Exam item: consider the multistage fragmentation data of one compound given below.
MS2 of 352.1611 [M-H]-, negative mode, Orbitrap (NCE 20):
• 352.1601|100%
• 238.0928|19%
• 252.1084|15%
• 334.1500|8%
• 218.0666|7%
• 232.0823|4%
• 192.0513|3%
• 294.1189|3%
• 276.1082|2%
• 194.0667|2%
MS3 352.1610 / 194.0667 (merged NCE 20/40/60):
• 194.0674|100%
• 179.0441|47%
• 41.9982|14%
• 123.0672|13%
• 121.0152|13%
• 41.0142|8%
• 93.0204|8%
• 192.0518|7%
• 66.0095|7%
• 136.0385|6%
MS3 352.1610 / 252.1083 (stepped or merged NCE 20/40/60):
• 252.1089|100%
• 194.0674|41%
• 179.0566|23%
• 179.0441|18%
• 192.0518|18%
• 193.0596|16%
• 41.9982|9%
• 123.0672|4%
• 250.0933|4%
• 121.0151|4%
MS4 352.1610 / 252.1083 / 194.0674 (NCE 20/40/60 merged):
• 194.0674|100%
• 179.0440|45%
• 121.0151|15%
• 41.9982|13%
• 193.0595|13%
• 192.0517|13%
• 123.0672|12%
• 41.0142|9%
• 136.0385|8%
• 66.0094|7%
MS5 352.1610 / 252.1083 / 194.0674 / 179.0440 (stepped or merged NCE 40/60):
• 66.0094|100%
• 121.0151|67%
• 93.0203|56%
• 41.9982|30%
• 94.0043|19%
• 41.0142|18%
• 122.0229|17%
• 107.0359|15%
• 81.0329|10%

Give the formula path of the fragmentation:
C15H22N5O5-, minus C5H8O2 gives C10H14N5O3-, minus C3H6O gives C7H8N5O2-, minus CH3 gives C6H5N5O2-
{"formula": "C15H23N5O5", "smiles": "C=CCOCC(O)Cn1c(NCC(C)O)nc2c1c(=O)[nH]c(=O)n2C"}
